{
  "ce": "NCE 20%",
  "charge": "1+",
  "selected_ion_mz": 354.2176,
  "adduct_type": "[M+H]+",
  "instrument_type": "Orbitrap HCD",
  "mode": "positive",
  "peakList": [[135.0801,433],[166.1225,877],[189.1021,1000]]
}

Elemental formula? C21H27N3O2
Q: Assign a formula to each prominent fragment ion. 189.1021 C11H13N2O+, 166.1225 C10H16NO+, 135.0801 C9H11O+
The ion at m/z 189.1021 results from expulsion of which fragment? C10H15NO
Predicted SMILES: COc1ccc(C)cc1CN(C)C(=O)NCC1(c2ccccn2)CCC1
